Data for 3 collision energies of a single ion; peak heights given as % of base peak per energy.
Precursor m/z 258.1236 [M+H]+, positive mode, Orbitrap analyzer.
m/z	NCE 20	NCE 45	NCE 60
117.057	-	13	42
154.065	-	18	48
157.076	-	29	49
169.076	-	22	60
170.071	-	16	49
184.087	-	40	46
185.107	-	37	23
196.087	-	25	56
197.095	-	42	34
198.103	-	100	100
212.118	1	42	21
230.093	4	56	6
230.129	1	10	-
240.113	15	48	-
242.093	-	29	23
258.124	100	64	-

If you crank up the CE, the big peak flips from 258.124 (C14H16N3O2+) to 198.103 (C12H12N3+).
{"fragments": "242.093 C13H12N3O2+; 240.113 C14H14N3O+; 230.093 C12H12N3O2+; 212.118 C13H14N3+; 198.103 C12H12N3+; 197.095 C12H11N3+; 196.087 C12H10N3+; 184.087 C11H10N3+", "formula": "C14H15N3O2", "smiles": "Cn1nc(C2CC2)c2c(C(=O)O)cc(C3CC3)nc21", "name": "3,6-Dicyclopropyl-1-methyl-1H-pyrazolo[3,4-b]pyridine-4-carboxylic acid"}
